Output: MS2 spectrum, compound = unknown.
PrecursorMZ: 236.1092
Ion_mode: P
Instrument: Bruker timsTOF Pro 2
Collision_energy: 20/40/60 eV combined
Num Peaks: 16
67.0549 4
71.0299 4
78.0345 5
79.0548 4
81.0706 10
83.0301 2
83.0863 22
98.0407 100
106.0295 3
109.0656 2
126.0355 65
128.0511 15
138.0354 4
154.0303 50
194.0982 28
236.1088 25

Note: [M+H-H2O]+ assumed; M = 236.1092 + 17.0033 = 253.1125 Da.
A 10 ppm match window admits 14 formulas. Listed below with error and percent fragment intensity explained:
C6H16FN7OS +1.5 ppm, 100%
C13H16FNO3 +4.2 ppm, 100%
C8H17ClFN5O +7.6 ppm, 98%
Candidate C13H16FNO3 preferred (+4.2 ppm, RDBE 6); candidates such as C6H16FN7OS achieve the same coverage only with more heteroatom kinds.
Breaking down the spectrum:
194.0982 C11H13FNO+, loss of C2H2O
154.0303 C7H5FNO2+, loss of C6H10
128.0511 C6H7FNO+, loss of C7H8O
126.0355 C6H5FNO+, loss of C7H10O
98.0407 C5H5FN+, loss of C8H10O2
83.0863 C6H11+, loss of C7H4FNO2
81.0706 C6H9+, loss of C7H6FNO2
Here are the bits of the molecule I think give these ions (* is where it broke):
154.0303 *C(=O)Nc1c(O)cccc1F
128.0511 *Nc1c(O)cccc1F
126.0355 *Nc1c(O)cccc1F
83.0863 *CC1(*)CCCC1
Pretty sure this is O=C(CC1(O)CCCC1)Nc1c(O)cccc1F - formula checks out as C13H16FNO3.
